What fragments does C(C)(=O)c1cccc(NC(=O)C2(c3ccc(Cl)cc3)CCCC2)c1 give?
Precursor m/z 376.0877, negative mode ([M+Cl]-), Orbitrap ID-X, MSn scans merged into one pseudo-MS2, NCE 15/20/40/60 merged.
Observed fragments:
strong (>30%): 179.0631 [C11H12Cl-] 340.1106 [C20H19ClNO2-]
medium (5-30%): 177.0475 [C11H10Cl-] 376.0871
